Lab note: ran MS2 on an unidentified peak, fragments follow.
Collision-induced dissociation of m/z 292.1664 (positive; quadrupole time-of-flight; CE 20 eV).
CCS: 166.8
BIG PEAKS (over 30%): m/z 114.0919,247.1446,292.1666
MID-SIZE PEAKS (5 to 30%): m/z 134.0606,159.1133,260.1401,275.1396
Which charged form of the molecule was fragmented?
[M+H]+
Give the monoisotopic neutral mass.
291.1583
Formula, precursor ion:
C15H22N3O3+
For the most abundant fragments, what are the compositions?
260.1401 C14H18N3O2+; 247.1446 C14H19N2O2+; 114.0919 C6H12NO+
Which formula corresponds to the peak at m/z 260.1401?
C14H18N3O2+
Which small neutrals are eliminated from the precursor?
CH4O (methanol) to 260.1401; CH3NO (formamide (or NH3 + CO)) to 247.1446
Which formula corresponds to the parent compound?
C15H21N3O3
From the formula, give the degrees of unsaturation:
7
Which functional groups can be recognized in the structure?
amide, methoxy, pyridine, pyrrolidine
2D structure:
COCC1(C(N)=O)CCCN1C(=O)Cc1ccc(C)nc1
